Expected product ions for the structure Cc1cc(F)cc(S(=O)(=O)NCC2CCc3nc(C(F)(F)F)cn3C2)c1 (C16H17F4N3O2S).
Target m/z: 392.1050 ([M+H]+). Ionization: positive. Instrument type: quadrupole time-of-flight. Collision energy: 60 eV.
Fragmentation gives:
Big peaks (30-100%): 189.064 / 109.045 [C7H6F+] / 150.040. Mid-size peaks (5-30%): 169.057 [C8H7F2N2+] / 163.048 [C6H6F3N2+] / 130.034 / 183.073 [C9H9F2N2+] / 149.033 [C5H4F3N2+] / 175.048 [C7H6F3N2+] / 168.050 / 83.029 / 164.056 / 143.042 [C6H5F2N2+] / 173.007 [C7H6FO2S+] / 187.049. Small peaks (0-5%): 203.080.
